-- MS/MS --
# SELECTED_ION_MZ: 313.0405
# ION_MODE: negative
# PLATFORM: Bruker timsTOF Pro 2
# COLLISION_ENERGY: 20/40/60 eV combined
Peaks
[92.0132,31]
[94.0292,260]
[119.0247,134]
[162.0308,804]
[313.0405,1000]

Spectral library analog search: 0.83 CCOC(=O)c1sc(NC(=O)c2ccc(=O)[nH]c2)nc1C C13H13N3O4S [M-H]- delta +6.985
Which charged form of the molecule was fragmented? [M-H]-
Which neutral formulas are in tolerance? C7H16ClN6O2PS (-1.2 ppm), C14H10N4O3S (+1.3 ppm), C13H12ClFN2O4 (+2.6 ppm), C12H17Cl2FO4 (-3.2 ppm); 83 CHNOPSFCl formulas within 10 ppm
Assigned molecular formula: C14H10N4O3S
Structure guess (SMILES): Oc1cncc(C(=O)Nc2nnc(C=Cc3ccco3)s2)c1
